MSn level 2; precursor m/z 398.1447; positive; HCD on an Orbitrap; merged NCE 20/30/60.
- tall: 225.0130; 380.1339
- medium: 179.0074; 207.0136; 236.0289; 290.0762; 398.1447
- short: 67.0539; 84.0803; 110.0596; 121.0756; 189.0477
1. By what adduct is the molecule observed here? [M+H]+
2. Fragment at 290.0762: C14H13FN3OS+
3. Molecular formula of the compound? C20H20FN5OS
4. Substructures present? amide; pyridine; pyrrolidine; thiazole; aryl fluoride
5. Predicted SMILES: Cc1cccc(NCC2CCCN2C(=O)c2csc(-c3ncccc3F)n2)n1
